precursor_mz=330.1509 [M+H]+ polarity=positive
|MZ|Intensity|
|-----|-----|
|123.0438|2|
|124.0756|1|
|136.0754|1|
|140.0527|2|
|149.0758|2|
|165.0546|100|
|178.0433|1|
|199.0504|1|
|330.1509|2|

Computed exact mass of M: 329.1427. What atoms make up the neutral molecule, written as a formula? C19H20FNO3. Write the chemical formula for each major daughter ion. 165.0546 C9H9O3+. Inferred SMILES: COc1cccc(OC)c1C(=O)N1CCC(c2cccc(F)c2)C1. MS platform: Orbitrap ID-X. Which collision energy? NCE 30.
